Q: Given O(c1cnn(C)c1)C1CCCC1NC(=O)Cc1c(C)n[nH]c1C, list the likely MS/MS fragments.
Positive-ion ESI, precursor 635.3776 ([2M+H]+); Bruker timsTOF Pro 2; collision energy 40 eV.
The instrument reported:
84.0814/74; 109.0763/33; 182.1292/121; 220.1449/73; 318.1932/1000
